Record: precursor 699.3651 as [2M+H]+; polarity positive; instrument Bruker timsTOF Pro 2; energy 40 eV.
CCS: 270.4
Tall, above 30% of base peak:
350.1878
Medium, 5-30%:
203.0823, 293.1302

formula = C21H23N3O2
smiles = O=C(Nc1cccc(C(=O)N2CC(Cc3ccccc3)C2)c1)NC1CC1
name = 1-[3-(3-benzylazetidine-1-carbonyl)phenyl]-3-cyclopropylurea
